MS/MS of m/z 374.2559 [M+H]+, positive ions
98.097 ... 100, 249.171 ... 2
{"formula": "C20H31N5O2", "fragments": "98.097 C6H12N+", "smiles": "N1(C(C)C(=O)N2CCC(c3nccc(N4CCOCC4)n3)CC2)CC(C)C1", "instrument": "Bruker timsTOF Pro 2", "collision_energy": "40 eV", "ccs": "203.7"}
